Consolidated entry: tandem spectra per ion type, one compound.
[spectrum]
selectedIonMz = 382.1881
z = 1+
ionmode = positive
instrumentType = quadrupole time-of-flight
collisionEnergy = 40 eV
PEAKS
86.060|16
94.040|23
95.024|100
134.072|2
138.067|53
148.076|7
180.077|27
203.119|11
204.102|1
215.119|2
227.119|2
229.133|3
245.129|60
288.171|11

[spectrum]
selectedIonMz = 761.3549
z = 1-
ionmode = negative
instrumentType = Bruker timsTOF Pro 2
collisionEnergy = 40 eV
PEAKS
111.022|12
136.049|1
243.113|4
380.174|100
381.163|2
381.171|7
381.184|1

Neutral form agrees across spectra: 381.1808 from 382.1881 as [M+H]+; 381.1811 from 761.3549 as [2M-H]-.
1. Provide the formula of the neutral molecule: C20H23N5O3
2. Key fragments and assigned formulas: from the [2M-H]- precursor, 380.174 C20H22N5O3-; 243.113 C14H15N2O2-
3. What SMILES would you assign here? COc1cccc(-n2nc(C)c(C3COCCN3C(=O)c3cc[nH]n3)c2C)c1
4. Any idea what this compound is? 3-[1-(3-methoxyphenyl)-3,5-dimethyl-1H-pyrazol-4-yl]-4-(1H-pyrazole-3-carbonyl)morpholine
